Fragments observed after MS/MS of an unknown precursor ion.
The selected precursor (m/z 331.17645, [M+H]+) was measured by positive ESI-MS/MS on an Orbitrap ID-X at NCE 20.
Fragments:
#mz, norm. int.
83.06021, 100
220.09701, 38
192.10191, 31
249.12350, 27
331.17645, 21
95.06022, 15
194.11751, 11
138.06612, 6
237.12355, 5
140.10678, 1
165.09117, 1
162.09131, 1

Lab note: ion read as [M+H]+, so M = 331.17645 - 1.0073 = 330.1692 Da.
Mass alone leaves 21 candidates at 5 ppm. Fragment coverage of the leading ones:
C17H22N4O3 -0.1 ppm, 100%
C10H22N10OS -2.1 ppm, 100%
C12H23ClN8O +2.5 ppm, 100%
C11H23N8O2P +3.1 ppm, 84%
Coverage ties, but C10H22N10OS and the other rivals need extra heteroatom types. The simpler C17H22N4O3 is right (-0.1 ppm; RDBE 9).
Which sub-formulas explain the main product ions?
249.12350 C13H17N2O3+, loss of C4H6N2
237.12355 C12H17N2O3+, loss of C5H6N2
220.09701 C12H14NO3+, loss of C5H9N3
194.11751 C11H16NO2+, loss of C6H7N3O
192.10191 C11H14NO2+, loss of C6H9N3O
138.06612 C6H8N3O+, loss of C11H15NO2
95.06022 C5H7N2+, loss of C12H16N2O3
83.06021 C4H7N2+, loss of C13H16N2O3
Each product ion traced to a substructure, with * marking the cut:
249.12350 *CNC(=O)N1CCc2cc(OC)c(OC)cc2C1
237.12355 *NC(=O)N1CCc2cc(OC)c(OC)cc2C1
220.09701 *C(=O)N1CCc2cc(OC)c(OC)cc2C1
194.11751 *N1CCc2cc(OC)c(OC)cc2C1
We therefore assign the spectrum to COc1cc2c(cc1OC)CN(C(=O)NCc1cn[nH]c1C)CC2, a compound of formula C17H22N4O3.
Isomers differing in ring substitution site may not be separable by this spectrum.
